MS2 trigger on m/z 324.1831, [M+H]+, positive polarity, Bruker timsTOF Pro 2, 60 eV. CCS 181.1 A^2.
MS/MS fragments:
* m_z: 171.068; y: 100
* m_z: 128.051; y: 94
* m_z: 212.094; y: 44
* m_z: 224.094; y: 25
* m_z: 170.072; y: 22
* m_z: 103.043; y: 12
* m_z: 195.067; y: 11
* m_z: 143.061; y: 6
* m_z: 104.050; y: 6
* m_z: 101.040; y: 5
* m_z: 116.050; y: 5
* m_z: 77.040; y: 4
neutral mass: 323.1746
precursor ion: C18H22N5O+
fragments: 224.094 C12H10N5+; 212.094 C11H10N5+; 195.067 C11H7N4+; 171.068 C9H7N4+; 77.040 C6H5+
diagnostic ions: 77.040 = phenyl
formula: C18H21N5O
rdbe: 11
groups: alcohol, aniline nitrogen, benzene ring, piperidine, pyrimidine
smiles: CC1CC(CO)CCN1c1cc(-c2ccccc2)nc2ncnn12
